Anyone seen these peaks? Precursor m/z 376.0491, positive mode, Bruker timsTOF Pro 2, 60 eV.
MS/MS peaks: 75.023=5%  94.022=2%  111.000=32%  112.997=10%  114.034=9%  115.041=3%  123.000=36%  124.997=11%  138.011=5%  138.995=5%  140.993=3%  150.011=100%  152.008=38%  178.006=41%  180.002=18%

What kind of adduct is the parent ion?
[M+H]+
Proposed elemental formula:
C17H11ClFN3O4
Anyone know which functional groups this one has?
amide, nitro, benzene ring, aryl fluoride, aryl chloride
Molecular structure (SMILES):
Cc1onc(-c2ccccc2Cl)c1C(=O)Nc1cc([N+](=O)[O-])ccc1F
